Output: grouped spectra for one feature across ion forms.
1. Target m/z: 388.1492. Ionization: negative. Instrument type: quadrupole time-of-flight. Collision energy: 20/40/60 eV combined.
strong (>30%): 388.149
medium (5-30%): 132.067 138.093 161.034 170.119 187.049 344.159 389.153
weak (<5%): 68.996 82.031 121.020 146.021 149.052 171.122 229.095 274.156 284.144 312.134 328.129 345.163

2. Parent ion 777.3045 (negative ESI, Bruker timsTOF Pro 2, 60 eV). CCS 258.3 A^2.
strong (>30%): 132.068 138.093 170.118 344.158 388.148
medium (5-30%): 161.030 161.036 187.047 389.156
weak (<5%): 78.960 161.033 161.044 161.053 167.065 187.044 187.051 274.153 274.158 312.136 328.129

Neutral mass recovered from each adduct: 389.1565 from 388.1492 as [M-H]-, 389.1559 from 777.3045 as [2M-H]-.
Question: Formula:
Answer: C17H22F3N3O4
Question: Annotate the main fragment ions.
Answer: from the [M-H]- precursor, 344.159 C16H21F3N3O2-; 170.119 C9H16NO2-; 161.034 C6H4F3N2-; 138.093 C8H12NO-; 132.067 C5H10NO3-
Question: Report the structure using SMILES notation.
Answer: COCCN(CC(=O)O)C(=O)C1CCCN(c2ncccc2C(F)(F)F)C1
